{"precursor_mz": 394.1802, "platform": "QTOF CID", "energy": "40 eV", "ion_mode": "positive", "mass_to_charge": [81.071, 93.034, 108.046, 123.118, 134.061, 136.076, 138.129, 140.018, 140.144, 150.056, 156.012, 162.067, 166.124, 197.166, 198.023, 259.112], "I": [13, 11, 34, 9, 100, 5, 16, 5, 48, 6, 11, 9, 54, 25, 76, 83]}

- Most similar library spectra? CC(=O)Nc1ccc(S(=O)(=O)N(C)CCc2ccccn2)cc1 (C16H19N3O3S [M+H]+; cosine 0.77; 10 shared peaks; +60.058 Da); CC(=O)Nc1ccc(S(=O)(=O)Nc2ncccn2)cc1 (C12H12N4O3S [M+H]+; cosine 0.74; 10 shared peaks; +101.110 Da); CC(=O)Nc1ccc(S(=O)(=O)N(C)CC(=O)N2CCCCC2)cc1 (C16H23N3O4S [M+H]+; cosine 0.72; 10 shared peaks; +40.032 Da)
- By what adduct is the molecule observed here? [M+H]+
- MONOISOTOPIC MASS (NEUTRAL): 393.1722
- Which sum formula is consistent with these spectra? C19H27N3O4S
- Peak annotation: 198.023 C8H8NO3S+; 197.166 C11H21N2O+; 166.124 C10H16NO+; 140.144 C9H18N+; 138.129 C9H16N+; 134.061 C8H8NO+; 108.046 C6H6NO+; 81.071 C6H9+
- SMILES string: CC(=O)Nc1ccc(S(=O)(=O)NCC(=O)N2CCC3CCCCC3C2)cc1
